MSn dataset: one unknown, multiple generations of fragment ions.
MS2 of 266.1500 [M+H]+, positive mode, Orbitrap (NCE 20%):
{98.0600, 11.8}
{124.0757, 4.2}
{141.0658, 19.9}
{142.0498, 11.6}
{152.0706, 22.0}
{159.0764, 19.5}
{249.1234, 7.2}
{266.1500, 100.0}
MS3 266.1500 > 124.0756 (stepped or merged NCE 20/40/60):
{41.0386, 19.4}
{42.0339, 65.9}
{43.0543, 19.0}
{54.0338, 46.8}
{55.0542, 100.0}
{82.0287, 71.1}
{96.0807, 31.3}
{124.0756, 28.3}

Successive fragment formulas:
C13H20N3O3+ -(C6H10N2O2)-> C7H10NO+
Elemental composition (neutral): C13H19N3O3. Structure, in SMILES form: Cc1nc(C(C)C)oc1C(=O)N1CCC(C(N)=O)C1.
